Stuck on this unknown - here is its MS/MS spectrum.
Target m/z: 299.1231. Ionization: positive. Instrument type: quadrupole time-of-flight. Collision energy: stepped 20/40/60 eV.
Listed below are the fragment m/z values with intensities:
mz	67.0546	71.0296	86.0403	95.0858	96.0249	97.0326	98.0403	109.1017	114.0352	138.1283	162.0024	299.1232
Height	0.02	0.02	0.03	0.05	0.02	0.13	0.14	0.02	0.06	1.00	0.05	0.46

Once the [M+H]+ adduct is accounted for, M = 299.1231 - 1.0073 = 298.1158 Da.
Formula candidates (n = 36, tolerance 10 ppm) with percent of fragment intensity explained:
C11H20F2N2O3S -1.5 ppm, 99%
C14H19FN2O2S +2.3 ppm, 100%
C11H17F3N2O4 +6.0 ppm, 99%
C14H16F2N2O3 +9.8 ppm, 97%
Fragment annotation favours C14H19FN2O2S, with a +2.3 ppm error and RDBE of 6.
MS2 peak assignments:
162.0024 C5H5FNO2S+, loss of C9H15N
138.1283 C9H16N+, loss of C5H4FNO2S
98.0403 C5H5FN+, loss of C9H15NO2S
95.0858 C7H11+, loss of C7H9FN2O2S
Correct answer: O=S(=O)(c1cncc(F)c1)N1CCC2(CCCCC2)C1 with formula C14H19FN2O2S
